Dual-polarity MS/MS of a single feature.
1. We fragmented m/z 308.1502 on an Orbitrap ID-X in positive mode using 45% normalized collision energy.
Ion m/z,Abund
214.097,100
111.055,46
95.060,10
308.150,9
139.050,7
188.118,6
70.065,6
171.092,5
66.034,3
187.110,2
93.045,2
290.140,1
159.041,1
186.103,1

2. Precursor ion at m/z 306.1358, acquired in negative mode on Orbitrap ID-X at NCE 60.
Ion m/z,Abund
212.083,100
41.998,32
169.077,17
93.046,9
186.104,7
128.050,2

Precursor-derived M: 307.1429 from 308.1502 as [M+H]+, 307.1431 from 306.1358 as [M-H]-.
Provide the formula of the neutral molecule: C17H17N5O
Assigned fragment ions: from the [M-H]- precursor, 212.083 C12H10N3O-; 186.104 C11H12N3-; 169.077 C11H9N2-; 93.046 C5H5N2-; 41.998 CNO-
Elucidated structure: c1(C)nc(-c2cccc(NC(=O)c3cnc(C)cn3)c2)[nH]c1C
